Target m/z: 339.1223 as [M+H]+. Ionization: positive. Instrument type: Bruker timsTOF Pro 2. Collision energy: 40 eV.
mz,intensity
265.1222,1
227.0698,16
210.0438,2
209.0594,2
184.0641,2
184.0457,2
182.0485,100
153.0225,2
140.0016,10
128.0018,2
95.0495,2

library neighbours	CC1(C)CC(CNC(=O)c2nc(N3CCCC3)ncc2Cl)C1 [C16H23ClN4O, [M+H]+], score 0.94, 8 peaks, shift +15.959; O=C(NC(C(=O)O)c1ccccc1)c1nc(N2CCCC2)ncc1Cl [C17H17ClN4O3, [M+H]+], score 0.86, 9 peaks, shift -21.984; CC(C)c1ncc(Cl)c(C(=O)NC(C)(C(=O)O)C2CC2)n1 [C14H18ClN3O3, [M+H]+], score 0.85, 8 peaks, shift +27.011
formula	C15H19ClN4O3
precursor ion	C15H20ClN4O3+
fragments	227.0698 C9H12ClN4O+; 182.0485 C8H9ClN3+; 140.0016 C5H3ClN3+
groups	carboxylic acid; amide; pyrrolidine; pyrimidine; aryl chloride
smiles	CC(NC(=O)c1nc(N2CCCC2)ncc1Cl)(C(=O)O)C1CC1
